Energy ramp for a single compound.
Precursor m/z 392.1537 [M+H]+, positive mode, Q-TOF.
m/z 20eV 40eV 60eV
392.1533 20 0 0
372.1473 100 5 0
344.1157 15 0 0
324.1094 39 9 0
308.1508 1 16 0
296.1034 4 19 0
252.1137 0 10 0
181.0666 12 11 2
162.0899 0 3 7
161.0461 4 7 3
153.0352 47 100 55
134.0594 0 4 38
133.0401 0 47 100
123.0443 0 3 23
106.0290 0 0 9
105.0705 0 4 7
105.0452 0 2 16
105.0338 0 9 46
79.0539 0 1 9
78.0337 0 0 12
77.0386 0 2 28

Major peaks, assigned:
372.1473 C18H19FN5O3+; 344.1157 C16H15FN5O3+; 324.1094 C16H14N5O3+; 308.1508 C17H18N5O+; 105.0338 C7H5O+; 77.0386 C6H5+
Provide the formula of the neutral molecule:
C18H19F2N5O3
Structure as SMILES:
CCOc1cc(CN(C)C(=O)c2cnc3c(c2)nnn3C)ccc1OC(F)F
